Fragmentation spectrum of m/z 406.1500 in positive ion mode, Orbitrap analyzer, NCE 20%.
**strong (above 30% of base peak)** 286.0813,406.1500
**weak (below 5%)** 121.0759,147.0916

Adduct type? [M+H]+
What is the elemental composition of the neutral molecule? C22H20FN5S
Note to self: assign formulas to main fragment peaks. 286.0813 C15H13FN3S+; 121.0759 C7H9N2+
Q: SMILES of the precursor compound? Cc1sc2ncnc(N3CCN(c4ccccn4)CC3)c2c1-c1ccc(F)cc1
